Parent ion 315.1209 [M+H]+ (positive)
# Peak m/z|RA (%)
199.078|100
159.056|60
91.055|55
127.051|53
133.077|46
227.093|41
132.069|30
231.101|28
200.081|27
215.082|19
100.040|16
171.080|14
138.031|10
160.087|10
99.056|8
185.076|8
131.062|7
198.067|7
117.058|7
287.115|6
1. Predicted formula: C14H14N6O3
2. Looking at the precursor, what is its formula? C14H15N6O3+
3. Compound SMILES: c1ccc(Cc2noc(Cn3nnc(CC(=O)OC)n3)n2)cc1
4. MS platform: Bruker timsTOF Pro 2
5. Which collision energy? 20 eV
6. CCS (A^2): 172.1
